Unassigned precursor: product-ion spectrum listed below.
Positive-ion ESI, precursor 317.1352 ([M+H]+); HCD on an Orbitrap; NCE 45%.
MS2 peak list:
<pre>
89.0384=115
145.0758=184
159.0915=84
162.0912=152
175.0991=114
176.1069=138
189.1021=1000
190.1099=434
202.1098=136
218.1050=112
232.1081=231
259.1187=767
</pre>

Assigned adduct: [M+H]+. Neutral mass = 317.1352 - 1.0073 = 316.1279 Da.
Mass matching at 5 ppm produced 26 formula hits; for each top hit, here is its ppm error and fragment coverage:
C9H17ClN10O +1.2 ppm, 71%
C14H16N6O3 -1.5 ppm, 100%
C9H16F4N6O2 +2.6 ppm, 69%
m/z 159.0915 fits C10H11N2+ from C14H16N6O3 but has no sub-formula in C9H17ClN10O.
Fragment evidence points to C14H16N6O3; deviation -1.5 ppm, 10 rings plus double bonds.
Identify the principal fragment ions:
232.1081 C12H14N3O2+, loss of C2H3N3O
189.1021 C11H13N2O+, loss of C3H4N4O2
162.0912 C10H12NO+, loss of C4H5N5O2
159.0915 C10H11N2+, loss of C4H6N4O3
145.0758 C9H9N2+, loss of C5H8N4O3
89.0384 C7H5+, loss of C7H12N6O3
Fragment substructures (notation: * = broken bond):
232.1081 *C(=O)NN=Cc1ccc(N2CCOCC2)cc1
189.1021 *N=Cc1ccc(N2CCOCC2)cc1
162.0912 *c1ccc(N2CCOCC2)cc1
Answer: C14H16N6O3, Nc1nonc1C(=O)NN=Cc1ccc(N2CCOCC2)cc1
